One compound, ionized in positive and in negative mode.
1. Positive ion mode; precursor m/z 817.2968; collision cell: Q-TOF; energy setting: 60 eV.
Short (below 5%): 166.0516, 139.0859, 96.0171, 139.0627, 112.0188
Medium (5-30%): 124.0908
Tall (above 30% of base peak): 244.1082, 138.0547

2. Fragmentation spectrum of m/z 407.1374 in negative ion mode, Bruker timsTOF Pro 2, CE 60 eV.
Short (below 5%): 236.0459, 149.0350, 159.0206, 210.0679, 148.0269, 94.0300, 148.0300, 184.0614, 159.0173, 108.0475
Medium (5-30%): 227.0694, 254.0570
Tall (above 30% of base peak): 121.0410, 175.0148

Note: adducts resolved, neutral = 408.1448 from 817.2968 as [2M+H]+, 408.1447 from 407.1374 as [M-H]-.
formula: C21H20N4O5
fragments: from the [M-H]- precursor, 254.0570 C13H8N3O3-, 236.0459 C13H6N3O2-, 149.0350 C7H5N2O2-, 121.0410 C6H5N2O-
smiles: COc1cc(NC(=O)C(C)NC(=O)c2ccoc2)ccc1NC(=O)c1cccnc1
